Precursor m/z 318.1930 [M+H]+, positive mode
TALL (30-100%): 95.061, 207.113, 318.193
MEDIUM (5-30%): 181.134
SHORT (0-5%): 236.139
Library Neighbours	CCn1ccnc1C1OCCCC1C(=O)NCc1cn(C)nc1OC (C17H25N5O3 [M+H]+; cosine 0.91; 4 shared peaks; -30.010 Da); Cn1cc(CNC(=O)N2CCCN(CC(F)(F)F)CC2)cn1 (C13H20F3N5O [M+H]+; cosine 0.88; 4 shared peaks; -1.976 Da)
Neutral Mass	317.1852
Formula	C16H23N5O2
Fragments	236.139 C12H18N3O2+; 207.113 C11H15N2O2+; 181.134 C10H17N2O+; 95.061 C5H7N2+
Groups	amide; imidazole
Smiles	CCn1ccnc1C1OCCCC1C(=O)NCc1cncn1C
Instrument	Bruker timsTOF Pro 2
Collision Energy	20 eV
Ccs	171.2
